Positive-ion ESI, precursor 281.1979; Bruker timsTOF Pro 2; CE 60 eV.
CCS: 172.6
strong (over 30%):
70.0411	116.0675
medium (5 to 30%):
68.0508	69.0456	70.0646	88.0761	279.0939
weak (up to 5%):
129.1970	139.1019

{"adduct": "[M+H]+", "candidate_formulas": "C11H25FN4O3 (-1.6 ppm), C14H24N4O2 (+2.5 ppm), C12H29N2O3P (-3.4 ppm), C13H29ClN2O2 (-4.0 ppm), C13H28O6 (+7.3 ppm); 7 CHNOPSFCl formulas within 10 ppm", "formula": "C14H24N4O2", "fragments": "88.0761 C4H10NO+; 70.0646 C4H8N+; 70.0411 C2H4N3+; 68.0508 C4H6N+", "smiles": "CC1CCCCC1OCCNC(=O)C(C)n1cncn1"}
